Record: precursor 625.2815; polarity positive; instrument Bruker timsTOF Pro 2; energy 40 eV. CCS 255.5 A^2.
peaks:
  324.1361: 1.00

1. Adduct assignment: [2M+Na]+
2. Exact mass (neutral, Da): 301.1460
3. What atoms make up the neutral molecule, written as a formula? C13H23N3O3S
